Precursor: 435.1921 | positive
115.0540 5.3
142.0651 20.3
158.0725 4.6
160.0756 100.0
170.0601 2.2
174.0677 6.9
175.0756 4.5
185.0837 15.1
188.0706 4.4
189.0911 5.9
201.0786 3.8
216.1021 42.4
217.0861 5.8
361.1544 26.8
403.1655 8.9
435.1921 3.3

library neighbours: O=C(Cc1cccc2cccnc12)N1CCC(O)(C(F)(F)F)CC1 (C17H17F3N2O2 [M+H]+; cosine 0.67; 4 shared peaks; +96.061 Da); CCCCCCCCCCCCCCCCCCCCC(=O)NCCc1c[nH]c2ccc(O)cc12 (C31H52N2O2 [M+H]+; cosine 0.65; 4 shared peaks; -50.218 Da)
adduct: [M+H]+
candidate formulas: C16H35ClN2O7S (-1.2 ppm), C25H26N2O5 (+1.5 ppm), C21H33F2O3PS (-1.8 ppm), C22H33ClF2O2S (-2.2 ppm); 89 CHNOPSFCl formulas within 5 ppm
formula: C25H26N2O5
fragments: 361.1544 C22H21N2O3+, 216.1021 C13H14NO2+, 185.0837 C12H11NO+, 160.0756 C10H10NO+, 142.0651 C10H8N+
groups: ester; amide; methoxy; benzene ring; pyridine
smiles: COC(=O)CC1c2cc(OC)c(OC)cc2CCN1C(=O)c1cc(C)c2ccccc2n1
instrument: Orbitrap ID-X
collision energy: stepped or merged NCE 20/30/60
